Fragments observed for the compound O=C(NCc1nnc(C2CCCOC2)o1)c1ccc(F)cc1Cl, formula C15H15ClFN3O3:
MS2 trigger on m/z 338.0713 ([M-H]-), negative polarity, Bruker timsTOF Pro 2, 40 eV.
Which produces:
(128.069, 6)
(153.066, 68) C7H9N2O2-
(163.030, 6)
(164.033, 3)
(174.023, 100)
(176.035, 4)
(209.999, 5)
(210.009, 3)
CCS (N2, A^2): 180.7
